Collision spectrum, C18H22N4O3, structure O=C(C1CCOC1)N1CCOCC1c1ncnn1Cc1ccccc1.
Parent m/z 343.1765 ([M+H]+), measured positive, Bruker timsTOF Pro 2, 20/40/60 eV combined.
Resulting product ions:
peak_mz <- c(86.0607, 91.0547, 142.0867, 160.0874, 202.0981, 245.1401, 343.1767)
i <- c(12, 100, 6, 40, 5, 85, 52)
assignment <- c("C4H8NO+", "C7H7+", "C7H12NO2+", "C9H10N3+", "C11H12N3O+", "C13H17N4O+", "C18H23N4O3+")
Ion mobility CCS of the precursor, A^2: 179.1
